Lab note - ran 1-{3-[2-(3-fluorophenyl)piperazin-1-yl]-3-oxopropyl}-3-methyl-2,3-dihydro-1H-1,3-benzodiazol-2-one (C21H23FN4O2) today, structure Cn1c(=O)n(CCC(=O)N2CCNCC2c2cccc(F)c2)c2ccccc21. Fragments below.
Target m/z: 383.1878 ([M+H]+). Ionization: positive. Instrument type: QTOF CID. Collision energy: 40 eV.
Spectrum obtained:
161.072 (100), 203.082 (11), 98.060 (6), 149.071 (3)
